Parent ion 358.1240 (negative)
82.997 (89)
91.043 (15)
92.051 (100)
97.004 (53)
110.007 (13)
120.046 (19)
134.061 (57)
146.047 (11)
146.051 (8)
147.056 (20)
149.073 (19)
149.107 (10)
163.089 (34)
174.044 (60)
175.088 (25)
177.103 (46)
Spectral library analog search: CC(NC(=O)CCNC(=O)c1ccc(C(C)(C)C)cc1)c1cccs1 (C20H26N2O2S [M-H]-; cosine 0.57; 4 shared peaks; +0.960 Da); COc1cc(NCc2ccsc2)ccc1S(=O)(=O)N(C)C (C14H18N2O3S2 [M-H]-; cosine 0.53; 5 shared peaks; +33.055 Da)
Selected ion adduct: [M-H]-
Formula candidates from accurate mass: C18H21N3O3S (+2.5 ppm), C13H21F4N3O2S (+6.2 ppm), C18H18FN3O4 (+8.7 ppm); 78 CHNOPSFCl formulas within 10 ppm
Which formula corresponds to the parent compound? C18H21N3O3S
Annotate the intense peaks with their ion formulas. 177.103 C10H13N2O-; 175.088 C10H11N2O-; 174.044 C9H6N2O2-; 163.089 C9H11N2O-; 147.056 C8H7N2O-; 134.061 C8H8NO-; 92.051 C6H6N-; 82.997 C4H3S-
Top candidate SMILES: CCN(CC(=O)NCc1cccs1)C(=O)c1cccc(NC(C)=O)c1
Which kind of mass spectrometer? Bruker timsTOF Pro 2
Collision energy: 60 eV
CCS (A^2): 182.6
